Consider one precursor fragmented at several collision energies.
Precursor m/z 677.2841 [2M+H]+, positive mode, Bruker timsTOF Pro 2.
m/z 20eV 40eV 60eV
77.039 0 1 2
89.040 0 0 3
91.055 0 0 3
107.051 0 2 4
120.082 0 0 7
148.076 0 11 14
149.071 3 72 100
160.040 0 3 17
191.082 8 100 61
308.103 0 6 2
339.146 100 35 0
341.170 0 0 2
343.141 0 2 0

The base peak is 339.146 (C18H19N4O3+) when the collision energy is low and 149.071 (C8H9N2O+) when it is high.
FRAGMENTS	339.146 C18H19N4O3+, 160.040 C9H6NO2+, 149.071 C8H9N2O+, 148.076 C9H10NO+
FORMULA	C18H18N4O3
NAME	4-({[3-(3-methoxyphenyl)-1,2,4-oxadiazol-5-yl]amino}methyl)-N-methylbenzamide
SMILES	CNC(=O)c1ccc(CNc2nc(-c3cccc(OC)c3)no2)cc1
